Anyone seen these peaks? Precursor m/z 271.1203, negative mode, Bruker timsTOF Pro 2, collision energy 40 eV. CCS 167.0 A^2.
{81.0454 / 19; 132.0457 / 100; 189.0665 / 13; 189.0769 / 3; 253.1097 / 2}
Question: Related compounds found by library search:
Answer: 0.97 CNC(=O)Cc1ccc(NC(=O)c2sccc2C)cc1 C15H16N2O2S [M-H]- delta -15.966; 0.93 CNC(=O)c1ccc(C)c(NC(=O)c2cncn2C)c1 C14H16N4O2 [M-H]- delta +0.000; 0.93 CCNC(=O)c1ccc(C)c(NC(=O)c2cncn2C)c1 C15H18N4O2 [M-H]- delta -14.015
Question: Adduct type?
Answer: [M-H]-
Question: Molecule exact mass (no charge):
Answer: 272.1273
Question: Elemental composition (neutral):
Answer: C14H16N4O2
Question: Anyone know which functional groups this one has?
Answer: amide; benzene ring; pyrazole
Question: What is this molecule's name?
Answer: 1-methyl-N-[2-methyl-5-(methylcarbamoyl)phenyl]-1H-pyrazole-5-carboxamide
Question: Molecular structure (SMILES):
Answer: CNC(=O)c1ccc(C)c(NC(=O)c2ccnn2C)c1
